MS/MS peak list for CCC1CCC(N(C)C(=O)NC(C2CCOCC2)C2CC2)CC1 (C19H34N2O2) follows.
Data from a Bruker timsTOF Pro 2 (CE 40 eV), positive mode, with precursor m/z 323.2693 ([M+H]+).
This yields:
mz,intensity,formula
69.071,18,C5H9+
75.057,26,C2H7N2O+
77.040,20,C6H5+
79.056,31,C6H7+
93.071,55,C7H9+
95.087,90,C7H11+
111.118,79,C8H15+
185.166,100,C10H21N2O+
